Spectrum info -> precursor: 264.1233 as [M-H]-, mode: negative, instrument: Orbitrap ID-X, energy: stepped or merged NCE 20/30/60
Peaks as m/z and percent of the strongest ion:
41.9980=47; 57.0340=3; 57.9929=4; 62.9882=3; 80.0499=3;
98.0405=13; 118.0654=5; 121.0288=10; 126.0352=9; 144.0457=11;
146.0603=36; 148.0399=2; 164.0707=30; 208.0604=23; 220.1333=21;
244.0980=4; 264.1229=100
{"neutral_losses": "CO2 (carbon dioxide) to 220.1333, C4H8 (butene) to 208.0604, C5H8O2 (C5H8O2 (Boc group as isobutene + CO2)) to 164.0707", "formula": "C14H19NO4", "smiles": "CC(NC(=O)OC(C)(C)C)c1ccc(C(=O)O)cc1"}
